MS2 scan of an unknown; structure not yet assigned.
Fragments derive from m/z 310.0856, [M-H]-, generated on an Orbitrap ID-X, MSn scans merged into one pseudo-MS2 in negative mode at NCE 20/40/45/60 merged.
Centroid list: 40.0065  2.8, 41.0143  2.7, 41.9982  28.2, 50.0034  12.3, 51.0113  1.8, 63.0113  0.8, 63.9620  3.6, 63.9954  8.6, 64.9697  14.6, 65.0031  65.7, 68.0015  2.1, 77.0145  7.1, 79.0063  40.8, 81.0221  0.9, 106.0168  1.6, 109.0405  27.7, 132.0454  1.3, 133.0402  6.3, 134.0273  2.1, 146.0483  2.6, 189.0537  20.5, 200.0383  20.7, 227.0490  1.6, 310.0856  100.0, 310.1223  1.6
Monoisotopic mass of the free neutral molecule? 311.0940. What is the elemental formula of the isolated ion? C13H16N3O4S-. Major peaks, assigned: 109.0405 C5H5N2O-, 79.0063 C4HNO-, 65.0031 C4HO-. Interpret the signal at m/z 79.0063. C4HNO-. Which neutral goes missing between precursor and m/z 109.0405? C8H11NO3S. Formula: C13H17N3O4S. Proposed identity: 5-(5-CYCLOPROPYL-1,3,4-OXADIAZOL-2-YL)-N-(2-METHYLPROPYL)FURAN-2-SULFONAMIDE. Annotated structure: CC(C)CNS(=O)(=O)c1ccc(-c2nnc(C3CC3)o2)o1.
